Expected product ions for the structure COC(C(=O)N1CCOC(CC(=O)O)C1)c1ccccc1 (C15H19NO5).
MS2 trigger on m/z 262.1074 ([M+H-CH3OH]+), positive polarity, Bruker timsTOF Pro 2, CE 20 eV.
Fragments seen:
> 30 %: [262.1087,234.1137]
5–30 %: [178.0853,150.0925,70.0394]
≤ 5 %: [198.0669,198.0557,107.0505]
